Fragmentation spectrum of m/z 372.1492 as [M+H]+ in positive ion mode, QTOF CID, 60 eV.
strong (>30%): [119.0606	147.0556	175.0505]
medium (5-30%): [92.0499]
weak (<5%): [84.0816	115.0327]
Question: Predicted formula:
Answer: C18H21N5O2S
Question: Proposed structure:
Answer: Cc1csc(NC2CCN(C(=O)c3ccc4[nH]c(=O)n(C)c4c3)CC2)n1
